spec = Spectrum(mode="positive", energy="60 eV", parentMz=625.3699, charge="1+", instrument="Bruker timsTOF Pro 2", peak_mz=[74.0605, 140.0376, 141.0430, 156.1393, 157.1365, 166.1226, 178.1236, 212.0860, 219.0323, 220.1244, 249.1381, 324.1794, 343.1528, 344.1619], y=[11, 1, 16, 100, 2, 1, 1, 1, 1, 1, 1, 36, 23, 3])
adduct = [2M+Na]+
formula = C16H23N5O
fragments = 324.1794 C16H23N5NaO+, 156.1393 C9H18NO+, 74.0605 C3H8NO+
name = 2-{cyclohexyl[(1-phenyl-1H-1,2,3,4-tetrazol-5-yl)methyl]amino}ethan-1-ol
smiles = C(CO)N(Cc1nnnn1-c1ccccc1)C1CCCCC1
